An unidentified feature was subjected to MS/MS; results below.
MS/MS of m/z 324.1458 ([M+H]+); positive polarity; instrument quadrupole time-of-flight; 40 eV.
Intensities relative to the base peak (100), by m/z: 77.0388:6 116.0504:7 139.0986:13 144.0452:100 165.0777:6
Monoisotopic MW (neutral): 323.1382. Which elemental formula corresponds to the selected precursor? C17H18N5O2+. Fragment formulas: 165.0777 C7H9N4O+; 144.0452 C9H6NO+; 139.0986 C6H11N4+; 116.0504 C8H6N+; 77.0388 C6H5+. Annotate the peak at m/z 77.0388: C6H5+. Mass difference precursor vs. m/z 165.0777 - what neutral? C10H9NO. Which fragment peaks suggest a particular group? 77.0388 = phenyl. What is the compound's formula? C17H17N5O2. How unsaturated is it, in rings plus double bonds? 12. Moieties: amide; benzene ring. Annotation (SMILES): Cc1onc(-c2ccccc2)c1C(=O)Nc1nnc(C2CC2)n1C.
